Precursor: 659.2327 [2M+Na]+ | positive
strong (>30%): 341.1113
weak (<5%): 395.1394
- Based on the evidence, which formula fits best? C16H18N2O5
- Give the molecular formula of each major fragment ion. 341.1113 C16H18N2NaO5+
- Which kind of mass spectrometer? Bruker timsTOF Pro 2
- Energy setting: 20/40/60 eV combined
- Collision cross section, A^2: 255.4
